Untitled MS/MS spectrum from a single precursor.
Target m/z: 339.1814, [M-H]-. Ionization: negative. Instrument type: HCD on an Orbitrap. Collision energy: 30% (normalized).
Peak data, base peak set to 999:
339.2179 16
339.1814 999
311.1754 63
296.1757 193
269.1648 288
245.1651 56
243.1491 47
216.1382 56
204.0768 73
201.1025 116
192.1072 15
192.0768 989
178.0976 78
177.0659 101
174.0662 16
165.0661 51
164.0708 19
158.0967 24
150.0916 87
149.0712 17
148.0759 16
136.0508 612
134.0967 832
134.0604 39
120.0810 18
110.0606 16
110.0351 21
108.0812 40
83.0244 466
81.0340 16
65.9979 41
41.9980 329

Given [M-H]-, one obtains M = 339.1814 + 1.0073 = 340.1887 Da.
Exam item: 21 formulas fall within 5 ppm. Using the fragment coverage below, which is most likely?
C12H21FN10O +0.9 ppm, 68%
C9H22F2N10O2 -2.5 ppm, 59%
C19H24N4O2 -3.7 ppm, 100%
C10H26FN8O2P -4.0 ppm, 58%
C11H26ClFN8O -4.5 ppm, 62%
Formula C19H24N4O2 matches the most product ion signal (-3.7 ppm, 10 rings plus double bonds).
Interpretation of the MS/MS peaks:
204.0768 C10H10N3O2-, loss of C9H13N
201.1025 C12H13N2O-, loss of C7H10N2O
192.0768 C9H10N3O2-, loss of C10H13N
178.0976 C9H12N3O-, loss of C10H11NO
177.0659 C9H9N2O2-, loss of C10H14N2
150.0916 C9H12NO-, loss of C10H11N3O
136.0508 C6H6N3O-, loss of C13H17NO
134.0967 C9H12N-, loss of C10H11N3O2
41.9980 CNO-, loss of C18H23N3O; cyanate
Assigned: 1-(6-OXO-1,6-DIHYDROPYRIDAZIN-4-YL)-N-[3-(PROPAN-2-YL)PHENYL]PIPERIDINE-3-CARBOXAMIDE / C19H24N4O2 / CC(C)c1cccc(NC(=O)C2CCCN(c3cn[nH]c(=O)c3)C2)c1
